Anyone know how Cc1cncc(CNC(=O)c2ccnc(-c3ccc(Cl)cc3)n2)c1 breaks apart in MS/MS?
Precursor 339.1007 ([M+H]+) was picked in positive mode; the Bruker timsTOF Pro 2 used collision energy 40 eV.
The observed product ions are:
**s (above 30% of base peak)** 106.066 / 149.071 / 191.037
**m (5-30%)** 77.039 / 79.055
**w (below 5%)** 155.061 / 164.027 / 189.022
Ion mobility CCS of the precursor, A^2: 192.6
